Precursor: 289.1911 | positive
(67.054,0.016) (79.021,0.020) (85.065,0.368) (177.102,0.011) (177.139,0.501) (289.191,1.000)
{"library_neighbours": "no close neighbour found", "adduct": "[M+H]+", "neutral_mass": "288.1838", "formula": "C17H24N2O2", "groups": "amide, pyridine, piperidine", "smiles": "O=C(C1CCCCO1)N1CCC(Cc2cccnc2)CC1", "instrument": "Orbitrap ID-X", "collision_energy": "NCE 20"}
